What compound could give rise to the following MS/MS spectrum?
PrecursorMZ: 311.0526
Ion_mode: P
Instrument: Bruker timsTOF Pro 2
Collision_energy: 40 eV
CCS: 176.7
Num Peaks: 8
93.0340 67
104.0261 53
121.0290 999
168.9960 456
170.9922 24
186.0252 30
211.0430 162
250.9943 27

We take [M+H]+, so the intact neutral weighs 311.0526 - 1.0073 = 310.0453 Da.
82 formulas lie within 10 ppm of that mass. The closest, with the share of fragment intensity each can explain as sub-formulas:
C9H11FN2O9 +1.5 ppm, 100%
C13H14N2O3S2 +2.4 ppm, 100%
C10H10ClF3N4O2 +2.9 ppm, 100%
C9H10F3N4O3P +3.4 ppm, 100%
Candidates C13H14N2O3S2 and C9H11FN2O9 share identical fragment coverage; final call C13H14N2O3S2 (+2.4 ppm, RDBE 8).
Annotated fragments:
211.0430 C10H11O3S+, loss of C3H4N2S
168.9960 C7H5O3S+, loss of C6H10N2S
104.0261 C7H4O+, loss of C6H11N2O2S2
Cleavage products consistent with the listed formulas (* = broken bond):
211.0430 *C(=O)c1ccc(S(=O)(=O)C(C)C)cc1
168.9960 *C(=O)c1ccc(S(*)(=O)=O)cc1
104.0261 *C(=O)c1ccc(*)cc1
These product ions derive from CC(C)S(=O)(=O)c1ccc(C(=O)Nc2nccs2)cc1, molecular formula C13H14N2O3S2.
